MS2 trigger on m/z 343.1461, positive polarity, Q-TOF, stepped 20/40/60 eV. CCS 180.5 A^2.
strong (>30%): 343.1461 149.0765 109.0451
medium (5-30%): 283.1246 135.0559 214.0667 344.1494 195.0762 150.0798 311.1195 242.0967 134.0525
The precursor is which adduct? [M+H]+. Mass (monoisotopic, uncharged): 342.1380. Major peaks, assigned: 311.1195 C18H16FN2O2+; 283.1246 C17H16FN2O+; 195.0762 C9H11N2O3+; 149.0765 C10H10F+; 109.0451 C7H6F+. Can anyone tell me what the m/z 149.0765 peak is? C10H10F+. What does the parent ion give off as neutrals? CH4O (methanol) to 311.1195. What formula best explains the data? C19H19FN2O3. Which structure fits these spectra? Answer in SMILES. COC(=O)c1cc(C(=O)N(C)C(c2ccc(F)cc2)C2CC2)ccn1.
